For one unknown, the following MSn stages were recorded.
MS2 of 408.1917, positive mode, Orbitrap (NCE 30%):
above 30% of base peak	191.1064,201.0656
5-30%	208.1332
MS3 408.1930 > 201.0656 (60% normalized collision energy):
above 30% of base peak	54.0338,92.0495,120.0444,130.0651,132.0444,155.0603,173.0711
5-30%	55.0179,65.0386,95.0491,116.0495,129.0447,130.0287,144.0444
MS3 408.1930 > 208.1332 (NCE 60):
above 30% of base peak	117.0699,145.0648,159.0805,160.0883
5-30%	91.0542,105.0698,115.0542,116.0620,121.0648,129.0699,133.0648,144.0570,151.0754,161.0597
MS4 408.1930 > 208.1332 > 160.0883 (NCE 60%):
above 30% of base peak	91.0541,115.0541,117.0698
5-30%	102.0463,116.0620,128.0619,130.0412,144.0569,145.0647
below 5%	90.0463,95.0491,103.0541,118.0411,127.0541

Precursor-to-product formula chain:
C23H26N3O4+ -(C12H17NO2)-> C11H9N2O2+
C23H26N3O4+ -(C11H8N2O2)-> C12H18NO2+ -(CH6NO)-> C11H12O+
adduct	[M+H]+
formula	C23H25N3O4
smiles	c1(OC)ccc(C2CCCN2C(=O)CCc2nc(=O)c3ccccc3[nH]2)cc1OC
